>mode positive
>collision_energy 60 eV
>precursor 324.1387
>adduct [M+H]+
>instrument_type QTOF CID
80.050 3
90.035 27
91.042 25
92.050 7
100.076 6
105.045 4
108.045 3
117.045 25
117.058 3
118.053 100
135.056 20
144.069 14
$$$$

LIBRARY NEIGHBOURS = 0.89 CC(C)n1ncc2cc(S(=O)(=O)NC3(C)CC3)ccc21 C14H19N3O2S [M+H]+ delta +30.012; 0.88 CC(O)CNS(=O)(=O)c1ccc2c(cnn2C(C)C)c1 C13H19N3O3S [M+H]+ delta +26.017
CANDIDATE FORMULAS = C12H22FN3O4S (-0.3 ppm), C15H18F5NO (+1.8 ppm), C14H26ClNO3S (-2.4 ppm), C15H21N3O3S (+3.3 ppm), C20H21NOS (-9.2 ppm); 41 CHNOPSFCl formulas within 10 ppm
FORMULA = C15H21N3O3S
GROUPS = sulfonamide, benzene ring, morpholine, pyrazole
SMILES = CC1COCCN1S(=O)(=O)c1ccc2c(cnn2C(C)C)c1
